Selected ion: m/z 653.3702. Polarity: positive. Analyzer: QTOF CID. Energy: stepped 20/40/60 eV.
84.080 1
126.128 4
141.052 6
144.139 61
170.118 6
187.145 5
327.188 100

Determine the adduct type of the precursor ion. [2M+H]+. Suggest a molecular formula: C17H24F2N2O2. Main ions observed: 327.188 C17H25F2N2O2+; 187.145 C9H19N2O2+; 170.118 C9H16NO2+; 144.139 C8H18NO+; 126.128 C8H16N+. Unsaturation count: 6. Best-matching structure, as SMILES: CCC1(CO)CCN(C(=O)NC(C)c2ccc(F)cc2F)CC1.
